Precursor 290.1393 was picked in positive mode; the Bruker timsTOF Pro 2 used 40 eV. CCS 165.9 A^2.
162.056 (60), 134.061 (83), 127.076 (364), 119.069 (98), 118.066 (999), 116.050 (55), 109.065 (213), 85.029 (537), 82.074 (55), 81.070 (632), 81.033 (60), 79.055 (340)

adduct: [M+H]+
candidate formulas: C13H20FNO5 (-1.8 ppm), C16H19NO4 (+2.1 ppm), C17H15N5 (-2.5 ppm), C14H21F2NOS (+2.9 ppm), C14H16FN5O (-6.4 ppm); 22 CHNOPSFCl formulas within 10 ppm
formula: C16H19NO4
smiles: O=C(O)C1CN(C(=O)CCC2CCCO2)c2ccccc21
